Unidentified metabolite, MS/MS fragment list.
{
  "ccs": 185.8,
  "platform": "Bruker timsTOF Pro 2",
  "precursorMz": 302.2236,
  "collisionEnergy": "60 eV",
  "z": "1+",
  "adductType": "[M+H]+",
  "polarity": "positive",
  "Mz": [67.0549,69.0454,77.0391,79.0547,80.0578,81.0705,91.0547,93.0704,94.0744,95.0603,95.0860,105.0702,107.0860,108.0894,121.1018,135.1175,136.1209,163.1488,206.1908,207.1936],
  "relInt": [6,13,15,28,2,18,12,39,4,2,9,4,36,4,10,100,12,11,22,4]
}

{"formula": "C18H27N3O", "smiles": "C(CNC(=O)C(C)n1ccnc1)C12CC3CC(CC(C3)C1)C2"}
